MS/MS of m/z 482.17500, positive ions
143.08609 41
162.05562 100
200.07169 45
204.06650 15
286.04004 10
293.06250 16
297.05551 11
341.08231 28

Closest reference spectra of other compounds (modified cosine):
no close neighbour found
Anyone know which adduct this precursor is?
[M+H]+
What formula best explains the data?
C25H27N3O5S
Note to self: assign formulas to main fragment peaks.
143.08609 C11H11+
What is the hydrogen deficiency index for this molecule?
14
Annotated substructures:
amide, methoxy, sulfonamide, benzene ring
Best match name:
N-(3-ETHYL-4-{4-METHOXY-3-[(4-PHENYL-1,2,3,6-TETRAHYDROPYRIDIN-1-YL)SULFONYL]PHENYL}-1,2-OXAZOL-5-YL)ACETAMIDE
Best-matching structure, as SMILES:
CCc1noc(NC(C)=O)c1-c1ccc(OC)c(S(=O)(=O)N2CC=C(c3ccccc3)CC2)c1
Instrument:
Orbitrap ID-X
CE:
NCE 30%
